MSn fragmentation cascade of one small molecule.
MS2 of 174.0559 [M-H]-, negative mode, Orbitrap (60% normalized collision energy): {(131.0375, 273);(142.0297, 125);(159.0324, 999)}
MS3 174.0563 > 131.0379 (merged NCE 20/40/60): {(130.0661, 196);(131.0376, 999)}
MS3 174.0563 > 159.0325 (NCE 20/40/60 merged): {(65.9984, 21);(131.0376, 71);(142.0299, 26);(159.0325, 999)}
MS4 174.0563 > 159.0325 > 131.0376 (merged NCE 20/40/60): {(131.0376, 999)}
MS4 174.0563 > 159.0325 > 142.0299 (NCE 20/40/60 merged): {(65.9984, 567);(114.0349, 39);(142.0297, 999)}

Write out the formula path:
C10H8NO2- -(C2H3O)-> C8H5NO-
C10H8NO2- -(CH3)-> C9H5NO2- -(CO)-> C8H5NO-
C10H8NO2- -(CH3)-> C9H5NO2- -(HO)-> C9H4NO-
FORMULA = C10H9NO2
CLASS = Organoheterocyclic compounds > Isoquinolines and derivatives > Isoquinolones and derivatives
SMILES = COc1c[nH]c(=O)c2ccccc12
NAME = 4-methoxy-2h-isoquinolin-1-one
